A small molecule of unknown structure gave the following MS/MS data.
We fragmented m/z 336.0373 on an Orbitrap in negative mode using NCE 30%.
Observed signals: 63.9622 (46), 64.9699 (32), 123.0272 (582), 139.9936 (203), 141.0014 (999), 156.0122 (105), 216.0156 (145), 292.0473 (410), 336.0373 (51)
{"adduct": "[M-H]-", "neutral_mass": "337.0442", "precursor_ion": "C15H14NO4S2-", "fragments": "292.0473 C14H14NO2S2-; 216.0156 C8H10NO2S2-; 156.0122 C6H6NO2S-; 141.0014 C6H5O2S-; 139.9936 C6H4O2S-; 123.0272 C7H7S-; 64.9699 HO2S-; 63.9622 O2S-", "neutral_losses": "CO2 (carbon dioxide) to 292.0473", "formula": "C15H15NO4S2", "rdbe": "9", "groups": "carboxylic acid, sulfonamide, benzene ring, pyrrolidine, thiophene", "smiles": "O=C(O)c1ccc(S(=O)(=O)N2CCCC2c2ccsc2)cc1"}
